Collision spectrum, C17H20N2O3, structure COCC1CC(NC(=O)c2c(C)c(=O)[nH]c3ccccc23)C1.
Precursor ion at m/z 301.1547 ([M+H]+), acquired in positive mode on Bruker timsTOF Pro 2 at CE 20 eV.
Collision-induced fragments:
picco 130.0663: 4 <C9H8N+>
picco 158.0610: 13 <C10H8NO+>
picco 160.0763: 2 <C10H10NO+>
picco 186.0558: 89 <C11H8NO2+>
picco 203.0826: 33 <C11H11N2O2+>
picco 269.1297: 37 <C16H17N2O2+>
picco 301.1557: 100 <C17H21N2O3+>
CCS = 172.3
